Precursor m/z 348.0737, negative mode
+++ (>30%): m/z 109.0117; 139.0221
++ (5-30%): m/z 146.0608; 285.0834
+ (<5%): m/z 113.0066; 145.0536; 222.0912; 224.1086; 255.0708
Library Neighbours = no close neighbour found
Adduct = [M-H]-
Formula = C17H19NO3S2
Fragments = 285.0834 C16H15NO2S-, 139.0221 C7H7OS-, 109.0117 C6H5S-
Rdbe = 9
Smiles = Cc1c(CS(C)=O)cccc1NC(=O)c1cc2c(s1)CCOC2
Name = N-[3-(methanesulfinylmethyl)-2-methylphenyl]-4H,6H,7H-thieno[3,2-c]pyran-2-carboxamide
Instrument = Bruker timsTOF Pro 2
Collision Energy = 40 eV
Ccs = 190.2
